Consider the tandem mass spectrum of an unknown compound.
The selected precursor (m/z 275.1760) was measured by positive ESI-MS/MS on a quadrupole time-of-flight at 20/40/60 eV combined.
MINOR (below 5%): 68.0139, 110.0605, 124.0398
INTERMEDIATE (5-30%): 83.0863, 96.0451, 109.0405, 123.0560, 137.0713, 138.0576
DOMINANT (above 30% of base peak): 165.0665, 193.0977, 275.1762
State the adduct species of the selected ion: [M+H]+. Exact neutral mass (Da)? 274.1681. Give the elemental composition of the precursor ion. C16H23N2O2+. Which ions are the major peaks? 193.0977 C10H13N2O2+, 165.0665 C8H9N2O2+, 137.0713 C7H9N2O+. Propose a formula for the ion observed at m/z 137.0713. C7H9N2O+. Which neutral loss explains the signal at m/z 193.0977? C6H10. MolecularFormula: C16H22N2O2. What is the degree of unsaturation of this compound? 7. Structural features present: amide; alkyne. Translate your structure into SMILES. C#CCN(C(=O)c1c(CC)noc1C)C1CCCCC1.
